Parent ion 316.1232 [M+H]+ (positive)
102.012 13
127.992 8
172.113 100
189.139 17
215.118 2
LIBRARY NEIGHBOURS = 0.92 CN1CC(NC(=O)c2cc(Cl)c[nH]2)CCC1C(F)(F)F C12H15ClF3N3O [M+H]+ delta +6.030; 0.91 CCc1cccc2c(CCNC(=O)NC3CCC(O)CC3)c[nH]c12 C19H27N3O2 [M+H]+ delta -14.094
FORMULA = C15H17N5OS
SMILES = C(CNC(=O)Nc1nncs1)c1c[nH]c2c(CC)cccc12
INSTRUMENT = Bruker timsTOF Pro 2
COLLISION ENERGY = 20 eV
CCS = 163.6
